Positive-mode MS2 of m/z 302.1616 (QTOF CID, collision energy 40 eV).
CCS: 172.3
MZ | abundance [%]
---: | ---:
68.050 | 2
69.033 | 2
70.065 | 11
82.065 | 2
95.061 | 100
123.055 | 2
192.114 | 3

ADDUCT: [M+H]+
FORMULA: C15H19N5O2
FRAGMENTS: 192.114 C10H14N3O+, 95.061 C5H7N2+, 70.065 C4H8N+
DIAGNOSTIC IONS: 70.065 = pyrrolinium (proline/pyrrolidine immonium)
SMILES: Cc1cnn(CC(=O)N2CCCC2c2noc(C3CC3)n2)c1
